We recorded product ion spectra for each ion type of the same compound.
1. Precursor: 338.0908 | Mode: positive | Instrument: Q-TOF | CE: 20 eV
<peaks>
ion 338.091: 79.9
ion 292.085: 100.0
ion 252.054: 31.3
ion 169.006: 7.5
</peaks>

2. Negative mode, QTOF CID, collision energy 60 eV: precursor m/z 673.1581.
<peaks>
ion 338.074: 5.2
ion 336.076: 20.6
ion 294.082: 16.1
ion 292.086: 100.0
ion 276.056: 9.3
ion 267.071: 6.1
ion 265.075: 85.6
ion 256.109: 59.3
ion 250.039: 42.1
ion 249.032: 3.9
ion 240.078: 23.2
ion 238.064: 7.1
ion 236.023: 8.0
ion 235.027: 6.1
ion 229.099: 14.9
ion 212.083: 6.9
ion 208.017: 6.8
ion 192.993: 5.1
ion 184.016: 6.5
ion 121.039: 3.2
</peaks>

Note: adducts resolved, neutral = 337.0835 from 338.0908 as [M+H]+; 337.0827 from 673.1581 as [2M-H]-.
Formula: C15H16ClN3O4
Fragments: from the [M+H]+ precursor, 292.085 C14H15ClN3O2+, 252.054 C11H11ClN3O2+, 169.006 C8H6ClO2+
Smiles: COc1cc(C(=O)Nc2cnn(C(C)(C)C(=O)O)c2)ccc1Cl
